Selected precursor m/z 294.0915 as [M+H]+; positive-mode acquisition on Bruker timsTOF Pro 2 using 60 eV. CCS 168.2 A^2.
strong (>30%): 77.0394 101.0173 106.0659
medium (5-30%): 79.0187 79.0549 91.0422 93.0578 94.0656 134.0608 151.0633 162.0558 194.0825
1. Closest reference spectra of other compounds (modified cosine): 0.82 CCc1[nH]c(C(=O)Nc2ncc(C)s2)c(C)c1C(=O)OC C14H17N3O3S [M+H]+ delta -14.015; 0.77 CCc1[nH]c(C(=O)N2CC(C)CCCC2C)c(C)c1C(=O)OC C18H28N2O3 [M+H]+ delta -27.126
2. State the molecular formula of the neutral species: C13H15N3O3S
3. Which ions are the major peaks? 194.0825 C10H12NO3+; 162.0558 C9H8NO2+; 151.0633 C8H9NO2+; 134.0608 C8H8NO+; 106.0659 C7H8N+; 101.0173 C3H5N2S+; 94.0656 C6H8N+; 93.0578 C6H7N+
4. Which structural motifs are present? ester, amide, methoxy, thiazole
5. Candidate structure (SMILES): CCc1[nH]c(C(=O)Nc2nccs2)c(C)c1C(=O)OC
